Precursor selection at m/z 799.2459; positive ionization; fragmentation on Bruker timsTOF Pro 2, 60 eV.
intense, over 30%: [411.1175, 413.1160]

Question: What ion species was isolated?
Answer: [2M+Na]+
Question: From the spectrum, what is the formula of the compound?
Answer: C17H20ClF3N4O
Question: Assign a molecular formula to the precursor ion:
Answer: C34H40Cl2F6N8NaO2+
